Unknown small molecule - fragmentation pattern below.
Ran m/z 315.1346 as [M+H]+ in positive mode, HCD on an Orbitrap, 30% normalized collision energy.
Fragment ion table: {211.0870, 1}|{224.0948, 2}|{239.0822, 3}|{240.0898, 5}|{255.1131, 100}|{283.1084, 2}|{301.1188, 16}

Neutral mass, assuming [M+H]+: 315.1346 - 1.0073 = 314.1273 Da.
Candidates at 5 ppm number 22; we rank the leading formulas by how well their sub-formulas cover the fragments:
C8H20FN6O4P +1.8 ppm, 100%
C17H18N2O4 +2.1 ppm, 100%
C9H20ClFN6O3 +1.2 ppm, 95%
Fragment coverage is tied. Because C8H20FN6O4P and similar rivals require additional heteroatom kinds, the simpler C17H18N2O4 is chosen (+2.1 ppm; RDBE 10).
Assigned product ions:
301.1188 C16H17N2O4+, loss of CH2
255.1131 C15H15N2O2+, loss of C2H4O2
240.0898 C14H12N2O2+, loss of C3H7O2
Fragmentation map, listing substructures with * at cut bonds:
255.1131 *c1ncc2[nH]c3cc(OC)c(OC)cc3c2c1CC
Which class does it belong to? Pyridoindoles
Everything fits DMCM, C17H18N2O4, SMILES c1(OC)cc2[nH]c3cnc(C(=O)OC)c(CC)c3c2cc1OC.
